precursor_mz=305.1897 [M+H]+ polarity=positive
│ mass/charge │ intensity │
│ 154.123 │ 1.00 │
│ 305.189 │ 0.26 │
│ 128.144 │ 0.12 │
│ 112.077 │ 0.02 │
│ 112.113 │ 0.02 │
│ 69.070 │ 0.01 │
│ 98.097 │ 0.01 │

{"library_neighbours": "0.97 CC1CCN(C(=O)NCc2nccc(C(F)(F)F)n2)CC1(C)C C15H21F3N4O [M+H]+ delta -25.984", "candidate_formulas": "C14H28N2O3S (+1.2 ppm), C14H26ClFN4 (-1.9 ppm), C9H23F3N6O2 (-3.4 ppm), C19H25FO2 (-4.7 ppm); 14 CHNOPSFCl formulas within 10 ppm", "formula": "C14H28N2O3S", "fragments": "154.123 C9H16NO+, 128.144 C8H18N+", "smiles": "CCS(=O)(=O)CC(C)NC(=O)N1CCC(C(C)C)CC1", "instrument": "Bruker timsTOF Pro 2", "collision_energy": "20 eV", "ccs": "173.0"}
